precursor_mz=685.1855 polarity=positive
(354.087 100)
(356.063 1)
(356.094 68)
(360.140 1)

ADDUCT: [2M+Na]+
FORMULA: C18H18ClNO3
INSTRUMENT: Bruker timsTOF Pro 2
COLLISION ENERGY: 20/40/60 eV combined
CCS: 252.0
